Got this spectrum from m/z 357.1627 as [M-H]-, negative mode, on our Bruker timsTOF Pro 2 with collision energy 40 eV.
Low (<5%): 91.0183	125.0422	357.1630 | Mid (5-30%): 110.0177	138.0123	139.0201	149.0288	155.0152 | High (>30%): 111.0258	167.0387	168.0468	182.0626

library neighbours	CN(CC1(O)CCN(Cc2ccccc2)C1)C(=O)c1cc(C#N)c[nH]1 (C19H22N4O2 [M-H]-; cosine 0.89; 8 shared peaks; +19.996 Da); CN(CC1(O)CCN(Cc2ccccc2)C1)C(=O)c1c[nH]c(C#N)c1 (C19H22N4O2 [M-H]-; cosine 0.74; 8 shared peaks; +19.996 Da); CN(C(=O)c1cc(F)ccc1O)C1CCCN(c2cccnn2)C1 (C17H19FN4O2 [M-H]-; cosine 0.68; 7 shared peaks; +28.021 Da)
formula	C20H23FN2O3
fragments	182.0626 C9H9FNO2-, 168.0468 C8H7FNO2-, 167.0387 C8H6FNO2-, 149.0288 C8H4FNO-, 139.0201 C7H4FO2-, 138.0123 C7H3FO2-, 111.0258 C6H4FO-, 110.0177 C6H3FO-
groups	amide; phenol; alcohol; tertiary amine; benzene ring; pyrrolidine; aryl fluoride
smiles	C1N(Cc2ccccc2)CCC1(O)CN(C)C(=O)c1cc(F)ccc1O
